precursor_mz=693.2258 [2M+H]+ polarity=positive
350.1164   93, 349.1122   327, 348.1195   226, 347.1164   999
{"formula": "C18H19ClN2O3", "rdbe": "10", "instrument": "Bruker timsTOF Pro 2", "collision_energy": "20 eV", "ccs": "249.0"}
